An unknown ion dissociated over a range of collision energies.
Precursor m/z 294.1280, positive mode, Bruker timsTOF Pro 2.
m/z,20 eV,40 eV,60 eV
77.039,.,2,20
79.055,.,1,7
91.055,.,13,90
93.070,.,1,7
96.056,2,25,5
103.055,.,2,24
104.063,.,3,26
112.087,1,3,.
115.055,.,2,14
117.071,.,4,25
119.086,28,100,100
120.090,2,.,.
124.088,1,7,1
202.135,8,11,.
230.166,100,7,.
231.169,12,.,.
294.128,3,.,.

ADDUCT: [M+H]+
FORMULA: C14H19N3O2S
SMILES: CCn1c(C)nnc1S(=O)(=O)Cc1cc(C)ccc1C
